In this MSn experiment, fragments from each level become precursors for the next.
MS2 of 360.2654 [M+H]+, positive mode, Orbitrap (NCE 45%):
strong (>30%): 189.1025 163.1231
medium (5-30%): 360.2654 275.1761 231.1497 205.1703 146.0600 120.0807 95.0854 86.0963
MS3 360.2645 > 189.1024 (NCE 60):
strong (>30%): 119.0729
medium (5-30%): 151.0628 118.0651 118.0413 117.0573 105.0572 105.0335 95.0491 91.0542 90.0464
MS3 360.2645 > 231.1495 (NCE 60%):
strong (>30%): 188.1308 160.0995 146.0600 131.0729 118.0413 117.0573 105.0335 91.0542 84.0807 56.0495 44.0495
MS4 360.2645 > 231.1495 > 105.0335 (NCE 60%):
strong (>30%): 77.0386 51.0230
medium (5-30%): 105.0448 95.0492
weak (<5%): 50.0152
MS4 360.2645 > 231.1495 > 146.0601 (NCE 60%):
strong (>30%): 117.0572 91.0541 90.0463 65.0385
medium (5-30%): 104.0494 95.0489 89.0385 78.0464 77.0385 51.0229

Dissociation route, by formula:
C21H34N3O2+ -(C10H21NO)-> C11H13N2O+
C21H34N3O2+ -(C7H15NO)-> C14H19N2O+ -(C7H14N2)-> C7H5O+
C21H34N3O2+ -(C7H15NO)-> C14H19N2O+ -(C5H11N)-> C9H8NO+
- What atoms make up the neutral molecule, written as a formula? C21H33N3O2
- What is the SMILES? c1cc(C(=O)NCC2CCCCC2O)ccc1N1CCN(C(C)C)CC1
